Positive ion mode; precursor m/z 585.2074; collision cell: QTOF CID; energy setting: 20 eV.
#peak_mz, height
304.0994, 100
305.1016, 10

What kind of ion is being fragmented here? [2M+Na]+
Mass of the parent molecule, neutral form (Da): 281.1086
Molecular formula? C14H19NO3S
